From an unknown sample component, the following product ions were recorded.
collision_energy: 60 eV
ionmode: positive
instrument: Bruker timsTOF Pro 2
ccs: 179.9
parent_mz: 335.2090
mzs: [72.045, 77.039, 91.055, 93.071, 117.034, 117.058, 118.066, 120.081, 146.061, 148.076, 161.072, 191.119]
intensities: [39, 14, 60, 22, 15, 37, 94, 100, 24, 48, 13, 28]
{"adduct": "[M+H]+", "formula": "C17H26N4O3", "smiles": "Cc1ccc(C(=O)N(C)C)cc1NCC(=O)NC(=O)NC(C)(C)C"}
